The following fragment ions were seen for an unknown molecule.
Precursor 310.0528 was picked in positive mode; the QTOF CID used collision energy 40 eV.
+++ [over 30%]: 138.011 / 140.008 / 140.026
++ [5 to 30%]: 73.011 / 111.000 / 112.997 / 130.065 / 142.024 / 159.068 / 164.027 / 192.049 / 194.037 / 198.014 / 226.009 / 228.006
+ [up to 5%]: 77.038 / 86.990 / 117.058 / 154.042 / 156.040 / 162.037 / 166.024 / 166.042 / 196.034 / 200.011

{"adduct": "[M+H]+", "formula": "C12H12ClN5OS", "smiles": "Cn1nnnc1SC1CCN(c2ccccc2Cl)C1=O"}
